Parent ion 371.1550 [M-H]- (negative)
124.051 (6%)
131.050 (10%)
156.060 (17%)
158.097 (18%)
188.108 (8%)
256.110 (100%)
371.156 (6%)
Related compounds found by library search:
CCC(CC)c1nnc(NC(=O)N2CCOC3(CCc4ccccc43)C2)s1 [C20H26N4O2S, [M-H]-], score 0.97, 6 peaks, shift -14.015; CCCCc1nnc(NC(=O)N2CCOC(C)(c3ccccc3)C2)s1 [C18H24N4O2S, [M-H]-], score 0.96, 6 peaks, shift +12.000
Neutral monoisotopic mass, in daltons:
372.1620
Chemical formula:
C19H24N4O2S
Major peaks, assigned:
158.097 C11H12N-, 156.060 C6H10N3S-, 131.050 C9H7O-
Structural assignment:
c12ccccc1CCC21CN(C(=O)Nc2nnc(CCCC)s2)CCO1
Instrument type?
Bruker timsTOF Pro 2
Energy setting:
40 eV
Collision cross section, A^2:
199.8
